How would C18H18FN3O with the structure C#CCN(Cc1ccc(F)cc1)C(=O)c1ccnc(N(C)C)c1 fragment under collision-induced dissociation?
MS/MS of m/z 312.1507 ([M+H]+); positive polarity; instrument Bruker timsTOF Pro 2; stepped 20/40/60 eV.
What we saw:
# Tall
122.084, 312.151
# Medium
80.050, 107.061, 109.045, 121.076, 147.092, 272.120
# Short
94.065, 131.061, 146.074, 151.087, 158.072, 174.103, 202.098, 203.105, 284.156
CCS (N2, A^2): 175.8
